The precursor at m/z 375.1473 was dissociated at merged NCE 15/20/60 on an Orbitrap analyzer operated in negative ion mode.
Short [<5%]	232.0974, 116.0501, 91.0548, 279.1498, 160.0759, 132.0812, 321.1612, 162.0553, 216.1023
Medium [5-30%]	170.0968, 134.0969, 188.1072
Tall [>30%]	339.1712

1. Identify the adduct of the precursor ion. [M+Cl]-
2. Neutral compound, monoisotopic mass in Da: 340.1787
3. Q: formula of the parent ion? C20H24ClN2O3-
4. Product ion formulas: 339.1712 C20H23N2O3-; 232.0974 C13H14NO3-; 188.1072 C12H14NO-; 170.0968 C12H12N-; 134.0969 C9H12N-; 116.0501 C8H6N-; 91.0548 C7H7-
5. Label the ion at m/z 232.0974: C13H14NO3-
6. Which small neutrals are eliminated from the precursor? ClH (hydrogen chloride) to 339.1712
7. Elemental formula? C20H24N2O3
8. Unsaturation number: 10
9. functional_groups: carboxylic acid, amide, secondary amine, benzene ring
10. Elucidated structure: CCc1cccc(C)c1NC(=O)CC(NCc1ccccc1)C(=O)O
